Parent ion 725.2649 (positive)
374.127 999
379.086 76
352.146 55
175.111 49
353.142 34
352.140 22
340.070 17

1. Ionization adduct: [2M+Na]+
2. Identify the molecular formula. C20H18FN3O2
3. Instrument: Bruker timsTOF Pro 2
4. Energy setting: stepped 20/40/60 eV
5. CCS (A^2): 247.9
